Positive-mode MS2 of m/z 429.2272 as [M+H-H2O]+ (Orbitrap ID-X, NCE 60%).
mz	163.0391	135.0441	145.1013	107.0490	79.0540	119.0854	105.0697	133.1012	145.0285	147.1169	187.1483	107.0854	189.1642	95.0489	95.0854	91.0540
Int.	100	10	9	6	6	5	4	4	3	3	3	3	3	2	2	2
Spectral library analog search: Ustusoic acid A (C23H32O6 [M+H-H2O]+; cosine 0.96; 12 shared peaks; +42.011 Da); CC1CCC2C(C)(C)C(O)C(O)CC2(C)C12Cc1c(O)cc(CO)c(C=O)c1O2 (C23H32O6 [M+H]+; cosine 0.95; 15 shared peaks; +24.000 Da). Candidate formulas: C25H34O7 (+0.1 ppm), C15H32F2N6O7 (+1.0 ppm), C13H29F3N10O4 (-4.6 ppm), C19H36ClN6O2P (-4.7 ppm); 66 CHNOPSFCl formulas within 5 ppm. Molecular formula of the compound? C25H34O7. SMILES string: CC(=O)OC1C(O)CC2(C)C(CCC(C)C23Cc2c(O)cc(CO)c(C=O)c2O3)C1(C)C.
